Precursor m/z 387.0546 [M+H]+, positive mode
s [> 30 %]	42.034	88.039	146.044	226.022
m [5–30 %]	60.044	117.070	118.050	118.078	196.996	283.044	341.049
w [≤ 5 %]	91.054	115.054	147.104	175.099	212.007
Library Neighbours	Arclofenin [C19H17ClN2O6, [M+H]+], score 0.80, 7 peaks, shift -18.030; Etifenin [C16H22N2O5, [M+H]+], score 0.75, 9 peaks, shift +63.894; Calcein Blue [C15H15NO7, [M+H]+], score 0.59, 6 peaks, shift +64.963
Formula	C15H19BrN2O5
Class	Carboxylic acids and derivatives / Amino acids, peptides, and analogues
Name	Mebrofenin
Smiles	Cc1cc(C)c(NC(=O)CN(CC(=O)O)CC(=O)O)c(C)c1Br
Instrument	Orbitrap ID-X, MSn scans merged into one pseudo-MS2
Collision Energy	NCE 20/30/40/60 merged
